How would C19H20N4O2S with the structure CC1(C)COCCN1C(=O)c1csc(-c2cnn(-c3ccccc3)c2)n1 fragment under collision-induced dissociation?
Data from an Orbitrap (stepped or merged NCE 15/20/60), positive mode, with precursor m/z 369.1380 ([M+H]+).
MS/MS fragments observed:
45.0335 37
104.0494 25
141.0117 22
150.0120 23
169.0636 76
170.0714 194
182.0714 303
226.0437 105
253.0545 391
272.0492 127
297.0807 999
369.1375 74
